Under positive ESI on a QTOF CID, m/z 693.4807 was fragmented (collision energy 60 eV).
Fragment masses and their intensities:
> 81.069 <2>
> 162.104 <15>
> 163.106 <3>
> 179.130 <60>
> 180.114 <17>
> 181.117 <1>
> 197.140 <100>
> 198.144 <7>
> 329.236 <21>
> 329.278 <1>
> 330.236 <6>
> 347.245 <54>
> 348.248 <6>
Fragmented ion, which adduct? [2M+H]+. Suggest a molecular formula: C19H30N4O2. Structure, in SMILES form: Cn1cnnc1C1CC(O)C(CNC(=O)C(C2CCC2)C2CCC2)C1.
